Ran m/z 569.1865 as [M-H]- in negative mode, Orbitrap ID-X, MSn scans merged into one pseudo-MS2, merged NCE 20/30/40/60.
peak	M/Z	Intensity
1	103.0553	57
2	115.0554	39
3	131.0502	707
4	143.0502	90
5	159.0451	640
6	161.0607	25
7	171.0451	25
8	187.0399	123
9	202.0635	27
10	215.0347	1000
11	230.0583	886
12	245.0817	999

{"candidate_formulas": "C36H30ClF3O (+0.1 ppm), C23H37ClF5O6P (+0.2 ppm), C26H34O14 (-1.9 ppm), C20H39ClO16 (+2.0 ppm), C19H34N6O12S (-3.1 ppm); 318 CHNOPSFCl formulas within 5 ppm", "formula": "C26H34O14", "fragments": "245.0817 C14H13O4-, 230.0583 C13H10O4-", "class": "Organic oxygen compounds > Organooxygen compounds", "np_class": "Polyketides > Naphthalenes > Naphthalenes and derivatives", "groups": "ketone, phenol, alcohol, methoxy, glycoside, benzene ring", "smiles": "c1c(OC)cc(OC2OC(COC3OC(CO)C(O)C(O)C3O)C(O)C(O)C2O)c2c(O)c(C(C)=O)c(C)cc12", "name": "Torachrysone gentiobioside", "main_family": "Fabaceae"}
